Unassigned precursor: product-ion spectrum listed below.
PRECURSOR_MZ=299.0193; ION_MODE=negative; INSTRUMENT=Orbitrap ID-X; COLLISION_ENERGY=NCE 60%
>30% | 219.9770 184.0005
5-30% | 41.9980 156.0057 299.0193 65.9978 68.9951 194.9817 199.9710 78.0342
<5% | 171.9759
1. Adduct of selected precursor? [M-H]-
2. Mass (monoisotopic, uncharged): 300.0277
3. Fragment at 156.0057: C7HF3N-
4. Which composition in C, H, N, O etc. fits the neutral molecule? C13H8ClF3N2O
5. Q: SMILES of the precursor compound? O=C(Nc1cc(Cl)ccc1C(F)(F)F)c1ccncc1
